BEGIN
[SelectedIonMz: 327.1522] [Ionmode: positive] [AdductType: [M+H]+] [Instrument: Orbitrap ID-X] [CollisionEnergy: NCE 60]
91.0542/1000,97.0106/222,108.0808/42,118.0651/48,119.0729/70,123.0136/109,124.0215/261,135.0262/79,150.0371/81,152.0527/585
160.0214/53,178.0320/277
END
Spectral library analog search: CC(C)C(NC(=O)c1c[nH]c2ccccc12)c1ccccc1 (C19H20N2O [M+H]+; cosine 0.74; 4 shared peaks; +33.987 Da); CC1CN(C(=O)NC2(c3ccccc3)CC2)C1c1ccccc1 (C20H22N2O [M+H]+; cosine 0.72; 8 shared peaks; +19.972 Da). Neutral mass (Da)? 326.1453. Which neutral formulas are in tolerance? C11H26N4O3S2 (+0.9 ppm), C19H22N2OS (-1.1 ppm), C21H23ClO (+3.6 ppm); 19 CHNOPSFCl formulas within 5 ppm. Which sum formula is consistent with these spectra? C19H22N2OS. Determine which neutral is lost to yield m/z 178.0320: C10H15N. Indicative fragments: 91.0542 = benzyl/tropylium. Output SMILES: CCn1c(C(=O)NC(C)CCc2ccccc2)cc2sccc21. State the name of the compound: 4-ETHYL-N-(4-PHENYLBUTAN-2-YL)-4H-THIENO[3,2-B]PYRROLE-5-CARBOXAMIDE.
